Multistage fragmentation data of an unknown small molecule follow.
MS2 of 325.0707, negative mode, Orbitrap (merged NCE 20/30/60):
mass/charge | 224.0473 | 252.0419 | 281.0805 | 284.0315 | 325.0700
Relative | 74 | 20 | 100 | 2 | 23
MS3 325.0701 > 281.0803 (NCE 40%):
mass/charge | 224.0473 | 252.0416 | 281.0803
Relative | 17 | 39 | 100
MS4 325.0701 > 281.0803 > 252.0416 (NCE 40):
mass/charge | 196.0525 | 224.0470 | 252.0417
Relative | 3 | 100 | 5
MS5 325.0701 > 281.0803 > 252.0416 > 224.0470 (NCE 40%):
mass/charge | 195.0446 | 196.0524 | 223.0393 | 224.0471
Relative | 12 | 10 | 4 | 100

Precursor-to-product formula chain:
C18H13O6- -(CO2)-> C17H13O4- -(C2H5)-> C15H8O4- -(CO)-> C14H8O3-
Precursor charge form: [M-H]-
Which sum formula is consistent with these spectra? C18H14O6
Give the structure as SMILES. c1(C(=O)O)cc2c(c(O)c1CCC)C(=O)c1c(O)cccc1C2=O
